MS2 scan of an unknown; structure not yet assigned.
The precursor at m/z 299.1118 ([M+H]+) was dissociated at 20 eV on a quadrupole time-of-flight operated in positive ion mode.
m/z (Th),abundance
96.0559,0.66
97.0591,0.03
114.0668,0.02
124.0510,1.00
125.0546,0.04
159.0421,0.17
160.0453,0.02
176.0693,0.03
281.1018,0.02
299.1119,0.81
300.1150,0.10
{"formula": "C13H13F3N4O", "smiles": "Cc1n[nH]c(CC(=O)NC(c2ccccc2)C(F)(F)F)n1", "name": "2-(3-methyl-1H-1,2,4-triazol-5-yl)-N-(2,2,2-trifluoro-1-phenylethyl)acetamide"}
